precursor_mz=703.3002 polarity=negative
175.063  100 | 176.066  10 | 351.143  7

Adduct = [2M-H]-
Neutral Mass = 352.1535
Formula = C19H20N4O3
Fragments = 175.063 C8H7N4O-
Groups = carboxylic acid; amide; benzene ring
Smiles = c12ccc(C(=O)NCC(CC)(C(=O)O)c3ccccc3)cc1nnn2C
Name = 2-{[(1-methyl-1H-1,2,3-benzotriazol-5-yl)formamido]methyl}-2-phenylbutanoic acid
Instrument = Bruker timsTOF Pro 2
Collision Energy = 40 eV
Ccs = 251.5
